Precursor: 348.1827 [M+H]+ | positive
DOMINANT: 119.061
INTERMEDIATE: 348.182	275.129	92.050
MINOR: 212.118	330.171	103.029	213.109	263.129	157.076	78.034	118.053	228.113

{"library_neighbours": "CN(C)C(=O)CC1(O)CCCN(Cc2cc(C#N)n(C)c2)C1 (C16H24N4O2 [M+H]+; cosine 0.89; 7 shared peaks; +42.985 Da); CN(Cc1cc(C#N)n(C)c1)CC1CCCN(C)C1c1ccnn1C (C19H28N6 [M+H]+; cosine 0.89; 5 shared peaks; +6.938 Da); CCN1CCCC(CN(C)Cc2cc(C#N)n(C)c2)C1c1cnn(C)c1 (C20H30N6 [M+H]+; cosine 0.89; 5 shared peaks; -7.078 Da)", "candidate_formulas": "C20H21N5O (+2.3 ppm), C18H26N3O2P (-2.4 ppm), C11H27ClFN5O4 (+5.4 ppm), C12H28ClF2N5S (+9.3 ppm); 39 CHNOPSFCl formulas within 10 ppm", "formula": "C20H21N5O", "rdbe": "13", "groups": "secondary amine; nitrile; benzene ring; imidazole", "smiles": "Cn1cc(CNC2CCOC2c2nccn2-c2ccccc2)cc1C#N", "name": "1-methyl-4-({[(2S,3S)-2-(1-phenyl-1H-imidazol-2-yl)oxolan-3-yl]amino}methyl)-1H-pyrrole-2-carbonitrile", "instrument": "Bruker timsTOF Pro 2", "collision_energy": "stepped 20/40/60 eV", "ccs": "182.5"}
